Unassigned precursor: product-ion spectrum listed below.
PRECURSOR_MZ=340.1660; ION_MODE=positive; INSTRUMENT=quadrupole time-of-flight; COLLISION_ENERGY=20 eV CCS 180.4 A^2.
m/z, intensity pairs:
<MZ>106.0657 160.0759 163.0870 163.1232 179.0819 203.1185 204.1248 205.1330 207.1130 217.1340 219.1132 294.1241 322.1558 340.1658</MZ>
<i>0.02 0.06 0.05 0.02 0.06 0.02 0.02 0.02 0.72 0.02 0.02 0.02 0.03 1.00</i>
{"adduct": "[M+H]+", "formula": "C19H21N3O3", "smiles": "CCN(Cc1ncccc1C(=O)O)C1CCN(c2ccccc2)C1=O"}
